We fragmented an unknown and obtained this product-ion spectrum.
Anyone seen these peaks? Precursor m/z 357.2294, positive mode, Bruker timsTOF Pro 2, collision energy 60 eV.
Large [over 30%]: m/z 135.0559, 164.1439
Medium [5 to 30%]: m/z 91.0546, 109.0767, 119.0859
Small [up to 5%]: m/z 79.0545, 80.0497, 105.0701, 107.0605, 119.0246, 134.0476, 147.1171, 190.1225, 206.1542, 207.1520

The [M+H]+ assignment implies a neutral mass of 357.2294 - 1.0073 = 356.2221 Da.
Formula: C20H28N4O2, +2.5 ppm, RDBE 9 (one of 33 candidates at 10 ppm).
Fragments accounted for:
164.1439 C11H18N+, loss of C9H11N3O2
147.1171 C11H15+, loss of C9H14N4O2
135.0559 C7H7N2O+, loss of C13H22N2O
119.0859 C9H11+, loss of C11H18N4O2
109.0767 C6H9N2+, loss of C14H20N2O2
Which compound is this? N-[2-({[(2-methylpyridin-4-yl)carbamoyl]amino}methyl)adamantan-2-yl]acetamide, C20H28N4O2, SMILES CC(=O)NC1(CNC(=O)Nc2ccnc(C)c2)C2CC3CC(C2)CC1C3.
